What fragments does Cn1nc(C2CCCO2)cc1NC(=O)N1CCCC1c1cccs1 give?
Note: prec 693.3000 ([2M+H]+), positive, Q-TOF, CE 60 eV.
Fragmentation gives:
strong (>30%): 176.0827 [C9H10N3O+] 194.0929 [C9H12N3O2+]
medium (5-30%): 154.0691 [C8H12NS+] 180.0481 [C9H10NOS+] 263.1521
